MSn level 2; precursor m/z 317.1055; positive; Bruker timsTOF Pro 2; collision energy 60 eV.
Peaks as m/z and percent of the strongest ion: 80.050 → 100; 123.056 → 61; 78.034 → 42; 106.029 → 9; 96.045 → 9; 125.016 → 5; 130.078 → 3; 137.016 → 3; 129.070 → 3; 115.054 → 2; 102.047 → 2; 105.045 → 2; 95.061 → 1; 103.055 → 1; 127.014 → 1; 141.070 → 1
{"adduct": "[M+H]+", "fragments": "123.056 C6H7N2O+; 80.050 C5H6N+; 78.034 C5H4N+", "formula": "C17H17ClN2O2", "smiles": "O=C(NC1(c2ccc(Cl)cc2)CCOCC1)c1cccnc1"}
